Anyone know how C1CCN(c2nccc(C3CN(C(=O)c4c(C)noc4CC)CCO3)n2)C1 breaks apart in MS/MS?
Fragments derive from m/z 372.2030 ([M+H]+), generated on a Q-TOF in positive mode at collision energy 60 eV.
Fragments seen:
[81.0458,34] [C4H5N2+]|[82.0300,45] [C4H4NO+]|[108.0571,28] [C5H6N3+]|[120.0562,5] [C6H6N3+]|[122.0719,9] [C6H8N3+]|[125.0718,12] [C6H9N2O+]|[132.0560,4] [C7H6N3+]|[137.0717,16] [C7H9N2O+]|[138.0605,26]|[150.0670,100] [C7H8N3O+]|[150.1033,5] [C8H12N3+]|[164.1190,7] [C9H14N3+]|[178.0976,10] [C9H12N3O+]|[181.0978,6] [C9H13N2O2+]|[190.0982,26] [C10H12N3O+]|[192.1140,42] [C10H14N3O+]
CCS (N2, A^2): 188.5
